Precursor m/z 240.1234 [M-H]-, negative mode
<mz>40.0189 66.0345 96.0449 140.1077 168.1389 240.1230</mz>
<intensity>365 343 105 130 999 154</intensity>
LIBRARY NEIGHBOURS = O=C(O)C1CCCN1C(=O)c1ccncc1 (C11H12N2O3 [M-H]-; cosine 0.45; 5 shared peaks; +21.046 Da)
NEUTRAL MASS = 241.1314
FORMULA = C12H19NO4
PRECURSOR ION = C12H18NO4-
GROUPS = carboxylic acid; amide; ketone; pyrrolidine
SMILES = CCC(C)(C)C(=O)C(=O)N1CCCC1C(=O)O
INSTRUMENT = Orbitrap ID-X
COLLISION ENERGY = NCE 30%
